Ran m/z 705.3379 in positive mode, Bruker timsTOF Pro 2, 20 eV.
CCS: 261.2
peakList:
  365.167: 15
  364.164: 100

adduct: [2M+Na]+
formula: C19H23N3O3
fragments: 364.164 C19H23N3NaO3+
